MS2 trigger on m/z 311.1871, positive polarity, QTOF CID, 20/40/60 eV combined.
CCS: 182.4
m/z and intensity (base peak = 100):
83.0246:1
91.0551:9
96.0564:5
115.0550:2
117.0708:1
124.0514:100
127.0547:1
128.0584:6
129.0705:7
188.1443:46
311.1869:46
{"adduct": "[M+H]+", "precursor_ion": "C18H23N4O+", "diagnostic_ions": "91.0551 = benzyl/tropylium", "formula": "C18H22N4O", "rdbe": "10", "smiles": "Cn1nccc1NC(=O)N1CC(c2ccccc2)C2(CCC2)C1"}
